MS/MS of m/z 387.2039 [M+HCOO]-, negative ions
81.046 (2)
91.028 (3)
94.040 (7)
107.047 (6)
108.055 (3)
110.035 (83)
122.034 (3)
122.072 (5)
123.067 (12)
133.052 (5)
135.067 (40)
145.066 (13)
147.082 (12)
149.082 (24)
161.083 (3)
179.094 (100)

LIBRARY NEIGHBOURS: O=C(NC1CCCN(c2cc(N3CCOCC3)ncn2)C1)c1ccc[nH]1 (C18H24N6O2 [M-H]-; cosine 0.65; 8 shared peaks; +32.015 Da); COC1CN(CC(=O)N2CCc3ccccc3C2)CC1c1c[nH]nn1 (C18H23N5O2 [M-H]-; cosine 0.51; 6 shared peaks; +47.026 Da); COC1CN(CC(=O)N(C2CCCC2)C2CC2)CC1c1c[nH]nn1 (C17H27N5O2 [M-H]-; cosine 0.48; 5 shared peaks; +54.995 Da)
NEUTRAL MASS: 342.2056
FORMULA: C19H26N4O2
GROUPS: alcohol; benzene ring; morpholine; pyrimidine
NAME: 2-benzyl-2-methyl-3-{[6-(morpholin-4-yl)pyrimidin-4-yl]amino}propan-1-ol
SMILES: CC(CO)(CNc1cc(N2CCOCC2)ncn1)Cc1ccccc1
INSTRUMENT: Bruker timsTOF Pro 2
COLLISION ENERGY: 60 eV
CCS: 199.8
